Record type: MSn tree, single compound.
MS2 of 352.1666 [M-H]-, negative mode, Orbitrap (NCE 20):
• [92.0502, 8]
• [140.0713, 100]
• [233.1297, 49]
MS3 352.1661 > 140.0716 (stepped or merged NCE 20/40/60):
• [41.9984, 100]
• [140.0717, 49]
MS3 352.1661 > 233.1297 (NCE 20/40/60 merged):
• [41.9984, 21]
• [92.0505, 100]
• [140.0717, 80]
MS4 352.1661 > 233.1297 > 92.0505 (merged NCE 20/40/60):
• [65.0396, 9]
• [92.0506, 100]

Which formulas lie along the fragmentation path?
C20H22N3O3- -(C13H12N2O)-> C7H10NO2-
C20H22N3O3- -(C7H5NO)-> C13H17N2O2- -(C7H11NO2)-> C6H6N-
Formula	C20H23N3O3
Smiles	O=C(Nc1ccccc1)NC1CCCC(OC(=O)Nc2ccccc2)C1
